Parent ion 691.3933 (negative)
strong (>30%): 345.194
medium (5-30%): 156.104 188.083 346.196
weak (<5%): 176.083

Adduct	[2M-H]-
Formula	C18H26N4O3
Name	2-ethyl-N-({1,4,6-trimethyl-3-oxo-1H,2H,3H-pyrazolo[3,4-b]pyridin-5-yl}methyl)oxane-4-carboxamide
Smiles	CCC1CC(C(=O)NCc2c(C)nc3c(c2C)c(=O)[nH]n3C)CCO1
Instrument	Bruker timsTOF Pro 2
Collision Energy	40 eV
Ccs	263.4
